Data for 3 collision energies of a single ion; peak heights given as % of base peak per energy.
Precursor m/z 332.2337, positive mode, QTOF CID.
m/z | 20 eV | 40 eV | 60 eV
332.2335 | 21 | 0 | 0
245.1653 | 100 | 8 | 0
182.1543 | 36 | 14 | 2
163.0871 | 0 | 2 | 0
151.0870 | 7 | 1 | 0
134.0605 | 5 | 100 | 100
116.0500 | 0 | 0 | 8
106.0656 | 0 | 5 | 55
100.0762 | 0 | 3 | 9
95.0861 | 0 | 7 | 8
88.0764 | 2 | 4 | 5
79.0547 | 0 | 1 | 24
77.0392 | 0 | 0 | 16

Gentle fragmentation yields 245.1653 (C15H21N2O+) as the main ion, while stronger fragmentation makes 134.0605 (C8H8NO+) the main ion.
- Precursor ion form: [M+H]+
- What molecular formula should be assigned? C19H29N3O2
- Predicted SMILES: NC(=O)c1cccc(CNCC2(N3CCOCC3)CCCCC2)c1
